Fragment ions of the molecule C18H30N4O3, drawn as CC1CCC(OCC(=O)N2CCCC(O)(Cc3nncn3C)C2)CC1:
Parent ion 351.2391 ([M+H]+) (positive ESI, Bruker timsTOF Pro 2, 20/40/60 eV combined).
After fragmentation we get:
>30%: 96.0814 [C6H10N+] 179.1301 [C9H15N4+] 255.1461 [C11H19N4O3+] 351.2396 [C18H31N4O3+]. 5-30%: 84.0565 [C3H6N3+] 98.0721 [C4H8N3+] 150.1031 [C8H12N3+] 197.1405 [C9H17N4O+] 237.1357 [C11H17N4O2+]. <5%: 100.0765 [C5H10NO+] 154.0870 [C8H12NO2+] 158.0817 [C7H12NO3+] 162.1034 [C9H12N3+].
CCS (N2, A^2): 186.6
